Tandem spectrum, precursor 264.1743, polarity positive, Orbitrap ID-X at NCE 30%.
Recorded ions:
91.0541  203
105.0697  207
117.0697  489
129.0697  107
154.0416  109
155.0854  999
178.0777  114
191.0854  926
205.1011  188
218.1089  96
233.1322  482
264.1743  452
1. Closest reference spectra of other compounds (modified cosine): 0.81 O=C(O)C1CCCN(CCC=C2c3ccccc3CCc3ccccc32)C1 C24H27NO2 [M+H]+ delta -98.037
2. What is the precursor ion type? [M+H]+
3. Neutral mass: 263.1674
4. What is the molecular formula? C19H21N
5. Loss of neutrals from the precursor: CH5N (methylamine) to 233.1322
6. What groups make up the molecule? secondary amine; benzene ring
7. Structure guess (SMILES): CNCCCC1c2ccccc2C=Cc2ccccc21
8. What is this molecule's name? protriptyline
